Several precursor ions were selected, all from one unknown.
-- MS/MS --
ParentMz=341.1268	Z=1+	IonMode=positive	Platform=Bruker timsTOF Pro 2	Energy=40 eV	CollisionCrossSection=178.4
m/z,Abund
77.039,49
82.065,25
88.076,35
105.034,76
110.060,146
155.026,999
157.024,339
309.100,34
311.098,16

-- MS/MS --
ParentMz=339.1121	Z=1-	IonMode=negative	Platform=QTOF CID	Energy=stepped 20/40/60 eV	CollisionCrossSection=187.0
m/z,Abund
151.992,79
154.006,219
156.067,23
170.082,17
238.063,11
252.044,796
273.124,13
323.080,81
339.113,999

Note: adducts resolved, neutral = 340.1195 from 341.1268 as [M+H]+, 340.1194 from 339.1121 as [M-H]-.
Question: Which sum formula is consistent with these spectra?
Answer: C16H21ClN2O4
Question: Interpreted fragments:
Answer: from the [M+H]+ precursor, 155.026 C8H8ClO+; 110.060 C6H8NO+; 105.034 C7H5O+; 88.076 C4H10NO+; 77.039 C6H5+
Question: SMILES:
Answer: COCCN1CC(C(=O)NCc2ccc(OC)c(Cl)c2)CC1=O
